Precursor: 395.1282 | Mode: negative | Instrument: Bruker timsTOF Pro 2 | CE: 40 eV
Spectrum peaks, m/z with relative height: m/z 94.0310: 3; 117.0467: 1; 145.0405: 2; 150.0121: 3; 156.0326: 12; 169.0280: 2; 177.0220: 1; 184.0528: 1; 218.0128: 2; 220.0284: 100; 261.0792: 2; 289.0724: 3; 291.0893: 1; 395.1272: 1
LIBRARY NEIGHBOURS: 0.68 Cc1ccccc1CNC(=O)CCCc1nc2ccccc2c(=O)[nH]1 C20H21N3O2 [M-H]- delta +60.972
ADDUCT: [M-H]-
FORMULA: C21H21ClN4O2
PRECURSOR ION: C21H20ClN4O2-
SMILES: O=c1c(Cl)c(NCc2cccnc2OC2CCCC2)cnn1-c1ccccc1
